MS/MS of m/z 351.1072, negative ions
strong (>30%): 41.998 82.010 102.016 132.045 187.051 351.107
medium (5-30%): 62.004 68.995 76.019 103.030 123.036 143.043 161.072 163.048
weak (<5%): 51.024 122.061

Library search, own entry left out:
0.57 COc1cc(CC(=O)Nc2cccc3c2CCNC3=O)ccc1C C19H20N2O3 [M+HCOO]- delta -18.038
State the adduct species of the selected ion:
[M-H]-
State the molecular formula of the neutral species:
C16H15F3N4O2
Peaks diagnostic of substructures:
41.998 = cyanate
Suggested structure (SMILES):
Cc1nn(CC(F)(F)F)cc1C(=O)Nc1ccc2c(c1)C(=O)NCC2
MS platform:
Orbitrap ID-X, MSn scans merged into one pseudo-MS2
Collision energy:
merged NCE 20/40/45/60
